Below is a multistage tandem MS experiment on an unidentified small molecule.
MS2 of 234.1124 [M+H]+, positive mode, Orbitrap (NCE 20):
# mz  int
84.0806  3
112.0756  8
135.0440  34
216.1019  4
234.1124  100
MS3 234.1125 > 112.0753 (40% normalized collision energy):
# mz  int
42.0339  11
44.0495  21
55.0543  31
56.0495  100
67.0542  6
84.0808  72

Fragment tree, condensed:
C13H16NO3+ -(C7H6O2)-> C6H10NO+
{"formula": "C13H15NO3", "smiles": "O=C(O)c1ccc(CN2CCCCC2=O)cc1"}
